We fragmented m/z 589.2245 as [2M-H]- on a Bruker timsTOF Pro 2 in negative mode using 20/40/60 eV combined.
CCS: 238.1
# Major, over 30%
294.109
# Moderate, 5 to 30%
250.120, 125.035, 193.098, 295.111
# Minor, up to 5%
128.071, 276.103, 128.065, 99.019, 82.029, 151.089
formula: C13H17N3O5
precursor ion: C26H33N6O10-
smiles: Cn1c(=O)ccn(CC(=O)N2CCCCC2C(=O)O)c1=O
